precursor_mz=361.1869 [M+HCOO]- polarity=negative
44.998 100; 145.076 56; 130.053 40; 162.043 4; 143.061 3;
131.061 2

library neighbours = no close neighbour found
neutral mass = 316.1899
formula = C17H24N4O2
smiles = Cc1nc2ccccc2n1CC(=O)NCCCN1CCOCC1
instrument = Orbitrap ID-X
collision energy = 60% (normalized)
